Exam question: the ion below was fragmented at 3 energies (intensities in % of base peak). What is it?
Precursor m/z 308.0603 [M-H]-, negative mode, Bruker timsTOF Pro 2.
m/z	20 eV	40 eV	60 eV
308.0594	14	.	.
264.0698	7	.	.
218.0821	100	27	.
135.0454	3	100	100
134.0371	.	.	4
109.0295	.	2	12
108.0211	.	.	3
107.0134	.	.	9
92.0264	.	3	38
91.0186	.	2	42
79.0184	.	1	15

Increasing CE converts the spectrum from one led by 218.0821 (C12H12NO3-) to one led by 135.0454 (C8H7O2-).
1. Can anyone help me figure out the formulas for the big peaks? 218.0821 C12H12NO3-, 135.0454 C8H7O2-, 109.0295 C6H5O2-, 92.0264 C6H4O-, 91.0186 C6H3O-, 79.0184 C5H3O-
2. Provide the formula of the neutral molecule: C14H15NO5S
3. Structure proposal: O=C(NC1(C(=O)O)CCSC1)c1cccc2c1OCCO2
